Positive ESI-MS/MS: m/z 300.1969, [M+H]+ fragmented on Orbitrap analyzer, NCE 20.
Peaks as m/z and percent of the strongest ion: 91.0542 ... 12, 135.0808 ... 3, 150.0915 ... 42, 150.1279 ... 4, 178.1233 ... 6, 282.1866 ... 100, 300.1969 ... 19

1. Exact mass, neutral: 299.1885
2. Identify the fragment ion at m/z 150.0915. C9H12NO+
3. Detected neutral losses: H2O (water) to 282.1866
4. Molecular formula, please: C19H25NO2
5. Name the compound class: Benzenoids > Benzene and substituted derivatives > Phenylpropanes
6. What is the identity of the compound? Lopac-N-153
7. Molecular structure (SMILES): CC(NC(C)CCc1ccccc1)C(O)c1ccc(O)cc1
